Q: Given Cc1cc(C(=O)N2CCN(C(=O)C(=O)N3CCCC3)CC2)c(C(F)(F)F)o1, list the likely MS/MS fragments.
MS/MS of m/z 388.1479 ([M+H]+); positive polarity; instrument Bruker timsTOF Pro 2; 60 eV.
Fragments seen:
strong (>30%): 98.060 [C5H8NO+] 101.020 [C5H3F2+] 121.026 [C5H4F3+] 149.022 [C6H4F3O+] 177.017 [C7H4F3O2+]
medium (5-30%): 70.065 [C4H8N+] 99.024 127.019 159.026 195.113 [C10H15N2O2+]
weak (<5%): 71.029 75.004 79.018 [C5H3O+] 131.031 134.024
